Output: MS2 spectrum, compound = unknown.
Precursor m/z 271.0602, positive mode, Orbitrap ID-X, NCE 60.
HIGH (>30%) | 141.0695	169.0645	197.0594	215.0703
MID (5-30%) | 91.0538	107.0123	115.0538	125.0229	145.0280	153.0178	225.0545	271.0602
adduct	[M+H]+
neutral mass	270.0528
fragments	225.0545 C14H9O3+, 145.0280 C9H5O2+
formula	C15H10O5
np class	Shikimates and Phenylpropanoids > Isoflavonoids > Isoflavones
name	6,7,4'-Trihydroxyisoflavone
smiles	O=c1c(-c2ccc(O)cc2)coc2cc(O)c(O)cc12
reported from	Capsicum annuum
